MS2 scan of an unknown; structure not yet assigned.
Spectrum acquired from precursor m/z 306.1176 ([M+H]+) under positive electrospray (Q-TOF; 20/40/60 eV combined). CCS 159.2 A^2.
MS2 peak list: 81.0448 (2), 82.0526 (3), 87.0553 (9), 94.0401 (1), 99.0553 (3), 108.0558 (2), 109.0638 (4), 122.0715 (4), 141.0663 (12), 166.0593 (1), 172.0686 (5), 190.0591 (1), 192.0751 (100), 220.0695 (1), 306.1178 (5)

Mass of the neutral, [M+H]+ basis: 306.1176 - 1.0073 = 305.1103 Da
Of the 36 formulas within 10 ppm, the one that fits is C11H14F3N5O2 (+1.2 ppm, RDBE 6).
Breaking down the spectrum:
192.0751 C7H9F3N3+, loss of C4H6N2O2
172.0686 C7H8F2N3+, loss of C4H7FN2O2
141.0663 C6H9N2O2+, loss of C5H6F3N3
122.0715 C6H8N3+, loss of C5H7F3N2O2
87.0553 C3H7N2O+, loss of C8H8F3N3O
Structure: CC(Nc1ccn(CC(F)(F)F)n1)C(=O)N1CCNC1=O (C11H14F3N5O2).
Stereoisomers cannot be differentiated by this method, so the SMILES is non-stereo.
